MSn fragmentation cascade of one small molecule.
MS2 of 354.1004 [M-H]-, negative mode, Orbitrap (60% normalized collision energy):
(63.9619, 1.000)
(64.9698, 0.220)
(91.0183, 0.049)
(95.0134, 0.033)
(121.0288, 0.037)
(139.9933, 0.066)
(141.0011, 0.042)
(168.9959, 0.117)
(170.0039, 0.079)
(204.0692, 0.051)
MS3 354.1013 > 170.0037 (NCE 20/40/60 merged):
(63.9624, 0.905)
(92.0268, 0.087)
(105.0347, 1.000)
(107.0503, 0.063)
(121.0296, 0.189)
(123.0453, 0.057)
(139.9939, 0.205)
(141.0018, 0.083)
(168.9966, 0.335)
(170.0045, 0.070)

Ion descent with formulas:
C16H20NO6S- -(C9H14NO3)-> C7H6O3S-
Elemental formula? C16H21NO6S
Output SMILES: COc1cc(C(=O)O)ccc1S(=O)(=O)N(CC1CCOC1)C1CC1
